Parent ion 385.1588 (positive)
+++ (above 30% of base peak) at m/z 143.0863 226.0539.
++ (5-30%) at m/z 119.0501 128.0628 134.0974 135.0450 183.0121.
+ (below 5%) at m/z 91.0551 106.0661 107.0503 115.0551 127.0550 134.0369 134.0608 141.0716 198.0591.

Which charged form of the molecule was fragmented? [M+H]+
Formulas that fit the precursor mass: C21H22ClFN4 (-0.5 ppm), C21H24N2O3S (+2.0 ppm), C13H21ClN10O2 (-5.8 ppm); 112 CHNOPSFCl formulas within 10 ppm
What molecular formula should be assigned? C21H24N2O3S
Precursor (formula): C21H25N2O3S+
Main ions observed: 226.0539 C10H12NO3S+, 183.0121 C8H7O3S+, 143.0863 C11H11+, 128.0628 C10H8+, 119.0501 C8H7O+
Compute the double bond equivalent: 11
Elucidated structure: CCNS(=O)(=O)c1ccc(C)c(C(=O)N2CC3CCC2c2ccccc23)c1
Which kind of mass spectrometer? Bruker timsTOF Pro 2
Energy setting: 40 eV
Collision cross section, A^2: 192.9
